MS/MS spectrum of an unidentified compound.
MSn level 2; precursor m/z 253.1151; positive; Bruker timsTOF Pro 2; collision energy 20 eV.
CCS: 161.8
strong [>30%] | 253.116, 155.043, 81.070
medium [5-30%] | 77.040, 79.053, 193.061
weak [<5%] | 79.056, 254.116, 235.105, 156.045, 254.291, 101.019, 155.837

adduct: [M+H]+
formula: C13H14F2N2O
groups: alcohol, aniline nitrogen, nitrile, benzene ring, aryl fluoride
smiles: C(#N)c1cc(F)c(NC2CCC(O)CC2)c(F)c1
